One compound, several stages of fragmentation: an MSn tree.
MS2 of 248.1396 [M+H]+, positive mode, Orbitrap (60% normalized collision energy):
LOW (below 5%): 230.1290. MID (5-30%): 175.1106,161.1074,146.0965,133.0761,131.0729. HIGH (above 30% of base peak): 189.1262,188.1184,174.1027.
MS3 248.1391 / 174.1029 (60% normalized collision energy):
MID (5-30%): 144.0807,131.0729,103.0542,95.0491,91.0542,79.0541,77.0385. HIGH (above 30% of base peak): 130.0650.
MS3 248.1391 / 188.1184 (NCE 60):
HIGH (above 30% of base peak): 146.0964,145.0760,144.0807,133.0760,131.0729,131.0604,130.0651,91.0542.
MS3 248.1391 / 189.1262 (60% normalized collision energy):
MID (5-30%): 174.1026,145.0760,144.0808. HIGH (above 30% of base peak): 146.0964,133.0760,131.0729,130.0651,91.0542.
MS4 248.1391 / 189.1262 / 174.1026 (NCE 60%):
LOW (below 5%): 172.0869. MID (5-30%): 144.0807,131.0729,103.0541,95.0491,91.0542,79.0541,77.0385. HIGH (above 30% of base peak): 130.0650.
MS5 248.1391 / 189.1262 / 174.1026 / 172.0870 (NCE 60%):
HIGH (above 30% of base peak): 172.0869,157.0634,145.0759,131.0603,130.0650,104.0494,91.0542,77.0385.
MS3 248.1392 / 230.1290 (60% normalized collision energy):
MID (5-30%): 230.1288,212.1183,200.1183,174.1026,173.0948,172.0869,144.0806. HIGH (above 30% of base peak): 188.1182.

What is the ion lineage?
C13H18N3O2+, minus C3H6O2 gives C10H12N3+
C13H18N3O2+, minus C2H4O2 gives C11H14N3+
C13H18N3O2+, minus C2H3O2 gives C11H15N3+, minus CH3 gives C10H12N3+, minus H2 gives C10H10N3+
C13H18N3O2+, minus H2O gives C13H16N3O+
Question: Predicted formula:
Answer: C13H17N3O2
Question: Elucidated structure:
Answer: Cc1nc2c(c(C)nn2C)c(C)c1CCC(=O)O
